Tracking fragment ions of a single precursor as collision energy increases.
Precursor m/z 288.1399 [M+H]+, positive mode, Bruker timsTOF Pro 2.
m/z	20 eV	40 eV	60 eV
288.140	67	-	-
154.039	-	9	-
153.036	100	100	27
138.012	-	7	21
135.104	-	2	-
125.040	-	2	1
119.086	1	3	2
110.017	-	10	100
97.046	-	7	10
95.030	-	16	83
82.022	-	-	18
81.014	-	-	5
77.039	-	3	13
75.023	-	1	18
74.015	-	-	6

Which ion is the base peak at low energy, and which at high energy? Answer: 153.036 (C8H6FO2+) and 110.017 (C6H3FO+), respectively.
{"fragments": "153.036 C8H6FO2+, 138.012 C7H3FO2+, 110.017 C6H3FO+, 97.046 C6H6F+, 95.030 C6H4F+, 82.022 C5H3F+, 77.039 C6H5+, 75.023 C6H3+", "formula": "C17H18FNO2", "smiles": "COc1ccc(F)cc1C(=O)Nc1c(C)cc(C)cc1C", "name": "5-fluoro-2-methoxy-N-(2,4,6-trimethylphenyl)benzamide"}
